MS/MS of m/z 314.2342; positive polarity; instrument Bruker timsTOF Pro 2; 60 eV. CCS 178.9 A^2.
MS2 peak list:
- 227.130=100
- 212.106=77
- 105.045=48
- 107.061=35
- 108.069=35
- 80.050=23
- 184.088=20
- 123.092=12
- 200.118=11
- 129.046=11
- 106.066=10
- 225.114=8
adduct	[M+H]+
neutral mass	313.2266
formula	C18H27N5
rdbe	8
smiles	CCc1cc(N(CCN(C)C)C(C)C)nc(-c2ccncc2)n1
